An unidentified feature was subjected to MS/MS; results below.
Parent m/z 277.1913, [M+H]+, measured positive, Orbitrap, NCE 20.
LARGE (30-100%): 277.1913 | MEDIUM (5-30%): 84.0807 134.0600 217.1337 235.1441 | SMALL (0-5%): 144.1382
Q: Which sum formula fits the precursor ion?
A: C16H25N2O2+
Q: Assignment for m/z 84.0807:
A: C5H10N+
Q: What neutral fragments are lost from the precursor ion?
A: C3H6 (propene) to 235.1441
Q: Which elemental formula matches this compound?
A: C16H24N2O2
Q: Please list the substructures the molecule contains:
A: amide, pyridine, piperidine
Q: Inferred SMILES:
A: CC(C)OC1CCN(C(=O)CCc2cccnc2)CC1
